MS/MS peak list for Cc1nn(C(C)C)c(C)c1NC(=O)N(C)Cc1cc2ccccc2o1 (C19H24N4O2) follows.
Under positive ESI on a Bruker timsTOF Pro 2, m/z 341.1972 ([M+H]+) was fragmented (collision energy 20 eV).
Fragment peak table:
- Medium (5 to 30%): 138.0672 299.1513 131.0501
- Strong (over 30%): 341.1977 180.1137
CCS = 187.8
